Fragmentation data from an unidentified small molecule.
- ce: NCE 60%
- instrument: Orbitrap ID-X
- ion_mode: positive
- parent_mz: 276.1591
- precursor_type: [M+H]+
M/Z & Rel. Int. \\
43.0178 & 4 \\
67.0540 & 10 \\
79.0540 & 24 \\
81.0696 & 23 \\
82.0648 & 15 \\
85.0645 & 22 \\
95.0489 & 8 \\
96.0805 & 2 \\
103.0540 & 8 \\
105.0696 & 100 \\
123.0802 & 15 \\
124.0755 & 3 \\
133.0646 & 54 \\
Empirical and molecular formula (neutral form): C16H21NO3
Give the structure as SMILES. O=C(c1cccc(C)c1C)N1CCC(CC(=O)O)CC1
